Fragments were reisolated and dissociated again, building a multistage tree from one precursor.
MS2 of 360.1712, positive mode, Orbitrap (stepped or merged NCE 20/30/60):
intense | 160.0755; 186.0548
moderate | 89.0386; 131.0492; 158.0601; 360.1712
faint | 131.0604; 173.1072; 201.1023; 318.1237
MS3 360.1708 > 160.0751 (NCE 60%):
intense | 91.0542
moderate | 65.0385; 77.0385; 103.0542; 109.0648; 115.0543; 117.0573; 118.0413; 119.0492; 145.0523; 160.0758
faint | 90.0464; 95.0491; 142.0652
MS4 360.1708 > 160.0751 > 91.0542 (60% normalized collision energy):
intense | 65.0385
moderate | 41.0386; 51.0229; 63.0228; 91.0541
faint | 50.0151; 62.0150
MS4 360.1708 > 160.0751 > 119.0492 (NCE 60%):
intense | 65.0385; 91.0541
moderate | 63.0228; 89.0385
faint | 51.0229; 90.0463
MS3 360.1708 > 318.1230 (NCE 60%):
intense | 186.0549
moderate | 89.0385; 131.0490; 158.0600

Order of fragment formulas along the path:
C22H22N3O2+ -(C12H12N2O)-> C10H10NO+ -(C2H3N)-> C8H7O+
C22H22N3O2+ -(C3H6)-> C19H16N3O2+
Ionized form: [M+H]+
Neutral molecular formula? C22H21N3O2
Putative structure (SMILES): CC(C)n1ccc2c(NC(=O)c3cn(C)c(=O)c4ccccc34)cccc21
